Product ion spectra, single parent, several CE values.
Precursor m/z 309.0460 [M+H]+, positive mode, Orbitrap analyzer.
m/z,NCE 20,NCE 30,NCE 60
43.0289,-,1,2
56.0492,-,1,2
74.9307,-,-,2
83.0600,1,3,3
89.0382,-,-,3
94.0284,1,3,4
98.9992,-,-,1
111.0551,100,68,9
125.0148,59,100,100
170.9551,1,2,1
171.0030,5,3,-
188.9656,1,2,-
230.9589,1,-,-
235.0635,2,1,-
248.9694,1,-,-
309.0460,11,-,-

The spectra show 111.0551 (C5H7N2O+) as the strongest signal at low energy, with 125.0148 (C7H6Cl+) taking its place at high energy.
1. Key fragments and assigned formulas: 125.0148 C7H6Cl+; 111.0551 C5H7N2O+
2. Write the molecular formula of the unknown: C14H13ClN2O2S
3. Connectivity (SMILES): O=C(CSCc1ccccc1Cl)NN=Cc1ccco1
